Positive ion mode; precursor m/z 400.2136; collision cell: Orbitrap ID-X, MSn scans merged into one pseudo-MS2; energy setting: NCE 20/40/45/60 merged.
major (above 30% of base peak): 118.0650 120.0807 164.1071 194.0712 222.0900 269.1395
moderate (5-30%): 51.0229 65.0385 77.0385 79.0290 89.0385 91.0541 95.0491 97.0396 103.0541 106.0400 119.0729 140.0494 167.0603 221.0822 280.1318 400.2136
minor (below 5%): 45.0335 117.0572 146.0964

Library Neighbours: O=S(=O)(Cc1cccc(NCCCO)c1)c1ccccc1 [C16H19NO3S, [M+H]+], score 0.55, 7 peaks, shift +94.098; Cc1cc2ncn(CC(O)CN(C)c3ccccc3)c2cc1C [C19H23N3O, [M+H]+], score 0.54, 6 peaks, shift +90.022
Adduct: [M+H]+
Formula: C24H25N5O
Smiles: Cc1cc(C)cc(Nc2c(-c3ccc(N4CCOCC4)cc3)nc3cnccn23)c1
Name: N-(3,5-DIMETHYLPHENYL)-2-[4-(MORPHOLIN-4-YL)PHENYL]IMIDAZO[1,2-A]PYRAZIN-3-AMINE
